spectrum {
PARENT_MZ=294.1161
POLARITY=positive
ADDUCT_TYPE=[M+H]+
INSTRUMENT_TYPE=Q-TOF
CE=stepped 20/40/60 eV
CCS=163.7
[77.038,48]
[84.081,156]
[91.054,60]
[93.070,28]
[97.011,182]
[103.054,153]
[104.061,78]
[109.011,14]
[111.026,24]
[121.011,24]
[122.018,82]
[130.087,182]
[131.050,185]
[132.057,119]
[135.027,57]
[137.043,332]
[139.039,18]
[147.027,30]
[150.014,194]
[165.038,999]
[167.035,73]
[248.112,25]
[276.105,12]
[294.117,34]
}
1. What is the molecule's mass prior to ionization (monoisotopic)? 293.1086
2. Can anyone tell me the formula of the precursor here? C15H20NO3S+
3. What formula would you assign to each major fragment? 165.038 C9H9OS+, 150.014 C8H6OS+, 137.043 C8H9S+, 132.057 C9H8O+, 131.050 C9H7O+, 130.087 C6H12NO2+, 97.011 C5H5S+, 84.081 C5H10N+
4. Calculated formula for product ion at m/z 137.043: C8H9S+
5. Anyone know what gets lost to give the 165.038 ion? C6H11NO2
6. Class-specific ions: 84.081 = tetrahydropyridinium (piperidine type)
7. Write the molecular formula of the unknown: C15H19NO3S
8. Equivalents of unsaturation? 7
9. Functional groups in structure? carboxylic acid, amide, piperidine, thiophene
10. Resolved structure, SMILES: Cc1ccsc1C1CC1C(=O)N1CCCCC1C(=O)O
